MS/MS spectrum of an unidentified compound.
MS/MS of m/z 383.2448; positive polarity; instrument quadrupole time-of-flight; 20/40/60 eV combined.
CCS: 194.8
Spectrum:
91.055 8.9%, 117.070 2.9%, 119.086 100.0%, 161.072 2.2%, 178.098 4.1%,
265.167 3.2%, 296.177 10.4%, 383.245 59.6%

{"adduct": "[M+H]+", "neutral_mass": "382.2369", "precursor_ion": "C22H31N4O2+", "fragments": "296.177 C18H22N3O+; 265.167 C13H21N4O2+; 178.098 C9H12N3O+; 119.086 C9H11+; 91.055 C7H7+", "neutral_losses": "C4H9NO (morpholine) to 296.177", "diagnostic_ions": "91.055 = benzyl/tropylium", "formula": "C22H30N4O2", "rdbe": "10", "groups": "amide; secondary amine; benzene ring; morpholine; pyrazole", "smiles": "Cc1ccc(CNCC2CCn3ncc(C(=O)N4CCOCC4)c3C2)c(C)c1"}
